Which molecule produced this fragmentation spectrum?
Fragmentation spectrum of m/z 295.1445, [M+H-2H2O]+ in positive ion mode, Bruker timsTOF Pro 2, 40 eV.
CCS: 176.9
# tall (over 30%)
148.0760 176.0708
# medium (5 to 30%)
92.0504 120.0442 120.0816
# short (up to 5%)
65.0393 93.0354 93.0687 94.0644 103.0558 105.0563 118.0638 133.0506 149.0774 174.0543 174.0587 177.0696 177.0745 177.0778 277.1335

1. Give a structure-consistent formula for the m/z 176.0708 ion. C10H10NO2+
2. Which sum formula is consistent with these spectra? C18H22N2O4
3. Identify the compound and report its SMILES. O=C1CC(c2ccccc2)N(C(=O)C2CCC(C(=O)O)C2)CCN1
